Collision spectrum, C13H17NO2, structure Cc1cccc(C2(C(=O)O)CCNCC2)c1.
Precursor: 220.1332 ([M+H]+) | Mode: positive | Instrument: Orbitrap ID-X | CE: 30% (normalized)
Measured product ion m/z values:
42.0338 23
56.0494 59
105.0697 7
119.0854 3
145.1011 9
147.1168 2
174.1277 100
176.1437 2
202.1226 2
220.1332 17
